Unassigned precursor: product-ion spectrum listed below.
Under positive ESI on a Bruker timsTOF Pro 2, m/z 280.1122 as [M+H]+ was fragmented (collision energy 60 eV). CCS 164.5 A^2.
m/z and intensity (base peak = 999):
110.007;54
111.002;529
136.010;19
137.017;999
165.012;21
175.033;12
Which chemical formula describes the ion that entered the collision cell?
C13H18N3O2S+
Neutral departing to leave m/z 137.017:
C7H13NO2
Predicted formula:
C13H17N3O2S
What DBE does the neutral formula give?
7
What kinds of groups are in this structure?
amide, morpholine, imidazole, thiazole
Which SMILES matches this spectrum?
CC1(C)COCCN1C(=O)Cc1cn2ccsc2n1
